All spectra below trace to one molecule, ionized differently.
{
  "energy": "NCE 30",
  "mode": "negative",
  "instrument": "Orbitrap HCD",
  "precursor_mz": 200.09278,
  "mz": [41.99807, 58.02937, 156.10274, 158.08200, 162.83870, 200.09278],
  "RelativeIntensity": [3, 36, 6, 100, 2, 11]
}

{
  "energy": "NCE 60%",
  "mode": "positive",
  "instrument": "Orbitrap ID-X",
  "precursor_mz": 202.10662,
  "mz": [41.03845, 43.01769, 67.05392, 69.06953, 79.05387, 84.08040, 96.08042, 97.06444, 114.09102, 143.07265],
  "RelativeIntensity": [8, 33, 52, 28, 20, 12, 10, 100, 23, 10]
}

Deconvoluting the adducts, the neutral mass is 201.1001 from 200.09278 as [M-H]-, 201.0993 from 202.10662 as [M+H]+.
Formula	C9H15NO4
Fragments	from the [M-H]- precursor, 158.08200 C7H12NO3-; 156.10274 C8H14NO2-; 58.02937 C2H4NO-; 41.99807 CNO-
Smiles	CC(=O)NC(C(=O)O)C1CCOCC1
